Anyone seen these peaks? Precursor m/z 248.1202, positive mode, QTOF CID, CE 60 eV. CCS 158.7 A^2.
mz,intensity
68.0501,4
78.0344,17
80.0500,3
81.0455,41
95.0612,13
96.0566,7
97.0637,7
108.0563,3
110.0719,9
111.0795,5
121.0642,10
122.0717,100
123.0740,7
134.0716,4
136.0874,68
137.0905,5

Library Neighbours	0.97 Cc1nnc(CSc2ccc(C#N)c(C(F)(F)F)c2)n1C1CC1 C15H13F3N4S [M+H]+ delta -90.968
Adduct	[M+H]+
Formula	C13H14FN3O
Rdbe	8
Name	3-cyclopropyl-5-[(3-fluorophenoxy)methyl]-4-methyl-4H-1,2,4-triazole
Smiles	Cn1c(COc2cccc(F)c2)nnc1C1CC1
